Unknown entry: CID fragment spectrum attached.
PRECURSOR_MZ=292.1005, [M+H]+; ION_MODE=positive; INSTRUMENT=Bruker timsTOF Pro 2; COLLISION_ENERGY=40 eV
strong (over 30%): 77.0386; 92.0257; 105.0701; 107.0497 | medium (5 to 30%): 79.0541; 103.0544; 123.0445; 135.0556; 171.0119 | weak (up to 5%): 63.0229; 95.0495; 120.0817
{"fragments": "107.0497 C7H7O+, 105.0701 C8H9+, 77.0386 C6H5+", "diagnostic_ions": "77.0386 = phenyl", "formula": "C15H17NO3S", "groups": "methoxy; sulfonamide; benzene ring", "smiles": "COc1ccc(S(=O)(=O)NCCc2ccccc2)cc1"}
